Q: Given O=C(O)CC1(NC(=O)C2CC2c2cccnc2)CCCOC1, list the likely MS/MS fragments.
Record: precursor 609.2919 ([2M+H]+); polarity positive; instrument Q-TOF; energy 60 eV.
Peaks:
mass/charge;Abundance %
305.1496;100
146.0613;76
118.0651;47
163.0864;28
160.0979;22
100.0771;21
CCS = 235.7
